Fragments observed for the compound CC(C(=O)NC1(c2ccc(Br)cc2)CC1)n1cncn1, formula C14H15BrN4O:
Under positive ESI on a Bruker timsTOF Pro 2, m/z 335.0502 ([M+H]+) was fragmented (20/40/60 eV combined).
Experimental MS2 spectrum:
S (30-100%) | 335.051 [C14H16BrN4O+] 116.063 [C9H8+] 104.063 70.040 [C2H4N3+]
M (5-30%) | 115.055 [C9H7+] 266.018 [C12H13BrNO+] 238.019 212.008 [C9H11BrN+] 102.047 182.981 [C8H8Br+] 180.965 [C8H6Br+] 130.066 [C9H8N+]
